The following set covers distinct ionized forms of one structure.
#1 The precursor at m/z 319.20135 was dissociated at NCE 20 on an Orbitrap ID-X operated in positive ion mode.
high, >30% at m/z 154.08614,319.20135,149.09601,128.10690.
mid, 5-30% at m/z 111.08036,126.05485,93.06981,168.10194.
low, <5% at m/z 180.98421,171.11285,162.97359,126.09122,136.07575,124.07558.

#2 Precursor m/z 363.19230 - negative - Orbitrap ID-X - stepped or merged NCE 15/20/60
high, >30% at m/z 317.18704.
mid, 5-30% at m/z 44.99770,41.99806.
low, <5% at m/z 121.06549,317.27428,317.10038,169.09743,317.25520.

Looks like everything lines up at 318.1941 from 319.20135 as [M+H]+; 318.1941 from 363.19230 as [M+HCOO]- neutral.
{"formula": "C18H26N2O3", "fragments": "from the [M+HCOO]- precursor, 317.18704 C18H25N2O3-; 41.99806 CNO-", "smiles": "Cc1cc(CCNC(=O)N2CCC3(CCOC3)C2)cc(C)c1O"}
